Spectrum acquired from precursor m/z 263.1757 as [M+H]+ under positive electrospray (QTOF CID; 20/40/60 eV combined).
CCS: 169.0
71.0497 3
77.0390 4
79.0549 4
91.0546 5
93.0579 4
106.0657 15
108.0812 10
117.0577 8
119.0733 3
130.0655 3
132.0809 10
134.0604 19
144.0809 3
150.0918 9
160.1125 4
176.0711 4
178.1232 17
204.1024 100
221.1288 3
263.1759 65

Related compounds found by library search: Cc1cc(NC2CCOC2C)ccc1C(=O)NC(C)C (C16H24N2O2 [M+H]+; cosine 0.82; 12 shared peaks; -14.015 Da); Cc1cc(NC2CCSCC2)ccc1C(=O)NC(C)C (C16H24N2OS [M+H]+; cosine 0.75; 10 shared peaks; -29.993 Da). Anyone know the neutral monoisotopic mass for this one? 262.1681. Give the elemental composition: C15H22N2O2. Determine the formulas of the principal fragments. 204.1024 C12H14NO2+; 178.1232 C11H16NO+; 150.0918 C9H12NO+; 134.0604 C8H8NO+; 132.0809 C9H10N+; 117.0577 C8H7N+; 108.0812 C7H10N+; 106.0657 C7H8N+. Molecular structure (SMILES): Cc1cc(NC2CCOC2)ccc1C(=O)NC(C)C.
